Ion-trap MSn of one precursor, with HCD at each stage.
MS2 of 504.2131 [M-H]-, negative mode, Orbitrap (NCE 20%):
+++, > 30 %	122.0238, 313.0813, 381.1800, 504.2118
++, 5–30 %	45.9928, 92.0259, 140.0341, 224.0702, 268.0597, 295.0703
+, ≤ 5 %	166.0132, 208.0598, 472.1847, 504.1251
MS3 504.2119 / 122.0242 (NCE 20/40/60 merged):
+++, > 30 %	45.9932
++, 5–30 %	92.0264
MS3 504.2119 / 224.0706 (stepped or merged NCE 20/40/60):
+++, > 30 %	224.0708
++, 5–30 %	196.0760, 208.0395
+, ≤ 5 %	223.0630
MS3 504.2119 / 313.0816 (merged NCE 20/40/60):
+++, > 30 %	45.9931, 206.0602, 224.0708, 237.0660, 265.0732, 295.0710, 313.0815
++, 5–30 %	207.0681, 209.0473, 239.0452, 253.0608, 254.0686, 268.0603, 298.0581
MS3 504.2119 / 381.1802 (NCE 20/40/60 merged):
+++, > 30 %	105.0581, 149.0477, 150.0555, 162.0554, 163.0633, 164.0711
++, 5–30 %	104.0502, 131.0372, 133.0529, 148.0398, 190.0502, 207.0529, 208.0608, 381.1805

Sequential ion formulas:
C28H30N3O6-, minus C22H26N2O4 gives C6H4NO2-
C28H30N3O6-, minus C14H20N2O4 gives C14H10NO2-
C28H30N3O6-, minus C12H17NO gives C16H13N2O5-
C28H30N3O6-, minus C6H5NO2 gives C22H25N2O4-
FORMULA: C28H31N3O6
CLASS: Piperidines / Benzylpiperidines
SMILES: c1c(C2C(C(=O)OC)=C(C)NC(C)=C2C(=O)OC2CCCN(Cc3ccccc3)C2)cccc1[N+](=O)[O-]
NAME: Benidipine
